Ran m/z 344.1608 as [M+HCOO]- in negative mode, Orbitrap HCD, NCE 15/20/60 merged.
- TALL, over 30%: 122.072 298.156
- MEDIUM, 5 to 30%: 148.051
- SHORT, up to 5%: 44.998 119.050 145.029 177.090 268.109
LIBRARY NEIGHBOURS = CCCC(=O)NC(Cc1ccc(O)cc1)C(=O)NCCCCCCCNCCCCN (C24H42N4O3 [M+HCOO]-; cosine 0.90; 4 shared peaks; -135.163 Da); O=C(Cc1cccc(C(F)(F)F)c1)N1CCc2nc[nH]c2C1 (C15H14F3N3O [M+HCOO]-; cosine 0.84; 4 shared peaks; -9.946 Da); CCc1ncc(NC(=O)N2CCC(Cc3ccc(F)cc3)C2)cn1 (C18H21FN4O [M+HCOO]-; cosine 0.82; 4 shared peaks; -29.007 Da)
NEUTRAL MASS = 299.1634
CANDIDATE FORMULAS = C12H22ClN7 (+0.3 ppm), C14H25ClF3N (-0.6 ppm), C17H21N3O2 (-2.6 ppm); 11 CHNOPSFCl formulas within 5 ppm
FORMULA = C17H21N3O2
GROUPS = amide; methoxy; benzene ring; pyrazole
SMILES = COc1ccc(CC(C)C(=O)Nc2cc(C3CC3)[nH]n2)cc1
